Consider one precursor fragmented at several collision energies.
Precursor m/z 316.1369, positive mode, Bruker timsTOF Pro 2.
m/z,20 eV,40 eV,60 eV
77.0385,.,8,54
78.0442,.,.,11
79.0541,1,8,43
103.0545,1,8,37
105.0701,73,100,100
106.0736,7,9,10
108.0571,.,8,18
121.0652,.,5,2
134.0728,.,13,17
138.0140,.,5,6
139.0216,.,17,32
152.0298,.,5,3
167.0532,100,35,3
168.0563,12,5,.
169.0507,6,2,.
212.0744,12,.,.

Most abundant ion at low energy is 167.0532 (C9H11OS+); at high energy it is 105.0701 (C8H9+).
1. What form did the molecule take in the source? [M+H]+
2. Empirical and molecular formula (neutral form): C18H21NO2S
3. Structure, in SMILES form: COc1ccc(SC(C)C(=O)NC(C)c2ccccc2)cc1
